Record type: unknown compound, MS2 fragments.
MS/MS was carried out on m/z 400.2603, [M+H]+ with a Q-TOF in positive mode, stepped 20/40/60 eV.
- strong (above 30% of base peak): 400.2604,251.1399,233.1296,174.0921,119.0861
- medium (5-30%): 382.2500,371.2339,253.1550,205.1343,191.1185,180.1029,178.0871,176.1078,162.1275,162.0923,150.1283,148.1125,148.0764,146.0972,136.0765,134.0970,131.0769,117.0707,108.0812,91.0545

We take [M+H]+, so the intact neutral weighs 400.2603 - 1.0073 = 399.2530 Da.
We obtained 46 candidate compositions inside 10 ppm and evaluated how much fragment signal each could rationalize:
C16H33N9OS +0.4 ppm, 94%
C23H33N3O3 +2.1 ppm, 93%
C17H34N7O2P +4.7 ppm, 93%
Tied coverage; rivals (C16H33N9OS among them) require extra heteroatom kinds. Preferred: C23H33N3O3, +2.1 ppm, RDBE 9.
Explained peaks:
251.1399 C13H19N2O3+, loss of C10H15N
233.1296 C13H17N2O2+, loss of C10H17NO
174.0921 C11H12NO+, loss of C12H22N2O2
162.1275 C11H16N+, loss of C12H18N2O3
146.0972 C10H12N+, loss of C13H22N2O3
119.0861 C9H11+, loss of C14H23N3O3
91.0545 C7H7+, loss of C16H27N3O3; benzyl/tropylium
Hence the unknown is c1cc(CC)ccc1CN(C)C(=O)C12CC(CNC(C)=O)(C1)OC21CCNCC1, corresponding to C23H33N3O3.
